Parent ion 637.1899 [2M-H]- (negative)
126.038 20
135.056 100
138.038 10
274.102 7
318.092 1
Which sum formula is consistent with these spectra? C15H17N3O3S
Annotate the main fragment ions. 274.102 C14H16N3OS-; 138.038 C7H8NS-; 135.056 C7H7N2O-; 126.038 C6H8NS-
What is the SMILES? CCc1cnc(CCNC(=O)c2ccc(C(=O)O)c(C)n2)s1
MS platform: Bruker timsTOF Pro 2
Collision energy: 60 eV
CCS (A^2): 258.5
